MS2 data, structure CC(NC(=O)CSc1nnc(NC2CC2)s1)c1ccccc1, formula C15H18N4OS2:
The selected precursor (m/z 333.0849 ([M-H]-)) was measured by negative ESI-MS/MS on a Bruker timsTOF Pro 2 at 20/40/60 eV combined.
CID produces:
strong (>30%): 143.9823 [C4H4N2S2-] 170.9931 333.0867 [C15H17N4OS2-]
medium (5-30%): 81.0456 194.0649 [C10H12NOS-]
weak (<5%): 89.9475 169.9836 [C5H4N3S2-]
